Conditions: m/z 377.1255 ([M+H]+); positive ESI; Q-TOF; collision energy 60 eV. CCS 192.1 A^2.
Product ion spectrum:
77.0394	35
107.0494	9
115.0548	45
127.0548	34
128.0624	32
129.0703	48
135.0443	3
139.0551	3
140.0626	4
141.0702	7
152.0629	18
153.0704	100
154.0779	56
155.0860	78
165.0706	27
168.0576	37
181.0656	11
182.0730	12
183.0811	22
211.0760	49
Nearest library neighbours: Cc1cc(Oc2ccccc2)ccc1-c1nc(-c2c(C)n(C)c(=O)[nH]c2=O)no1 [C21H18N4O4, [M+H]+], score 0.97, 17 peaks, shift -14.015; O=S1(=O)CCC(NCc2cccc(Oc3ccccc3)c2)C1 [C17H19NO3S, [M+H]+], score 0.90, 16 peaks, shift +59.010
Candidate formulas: C20H16N4O4 (+2.8 ppm), C19H27Cl2FS (-3.3 ppm), C12H18ClF5N6 (-5.2 ppm), C9H17F4N8O2P (+9.0 ppm), C12H15F3N8O3 (-9.8 ppm); 132 CHNOPSFCl formulas within 10 ppm
Provide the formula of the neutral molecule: C20H16N4O4
Fragment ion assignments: 183.0811 C13H11O+, 181.0656 C13H9O+, 165.0706 C13H9+, 155.0860 C12H11+, 154.0779 C12H10+, 153.0704 C12H9+, 152.0629 C12H8+, 77.0394 C6H5+
Structural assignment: Cc1cc(Oc2ccccc2)ccc1-c1nc(-c2cn(C)c(=O)[nH]c2=O)no1
